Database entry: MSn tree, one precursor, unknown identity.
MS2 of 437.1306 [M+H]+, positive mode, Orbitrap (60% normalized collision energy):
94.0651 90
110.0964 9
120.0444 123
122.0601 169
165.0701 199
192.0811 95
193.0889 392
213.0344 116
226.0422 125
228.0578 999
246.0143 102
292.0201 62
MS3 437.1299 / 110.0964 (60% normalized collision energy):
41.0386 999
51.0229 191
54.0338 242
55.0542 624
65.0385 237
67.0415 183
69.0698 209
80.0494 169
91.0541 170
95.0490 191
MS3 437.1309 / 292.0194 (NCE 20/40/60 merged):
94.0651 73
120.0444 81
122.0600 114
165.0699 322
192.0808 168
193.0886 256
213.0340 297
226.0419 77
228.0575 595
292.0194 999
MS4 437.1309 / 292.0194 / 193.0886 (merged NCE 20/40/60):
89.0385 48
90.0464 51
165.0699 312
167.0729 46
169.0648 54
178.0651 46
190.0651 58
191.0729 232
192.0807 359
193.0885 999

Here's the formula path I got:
C21H26ClN2O4S+, minus C14H14ClNO4S gives C7H12N+
C21H26ClN2O4S+, minus C7H15NO2 gives C14H11ClNO2S+, minus ClO2S gives C14H11N+
- Empirical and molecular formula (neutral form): C21H25ClN2O4S
- So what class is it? Fatty acids and conjugates
- What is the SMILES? CN1c2ccccc2C(NCCCCCCC(=O)O)c2ccc(Cl)cc2S1(=O)=O
- Identify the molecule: Tianeptine
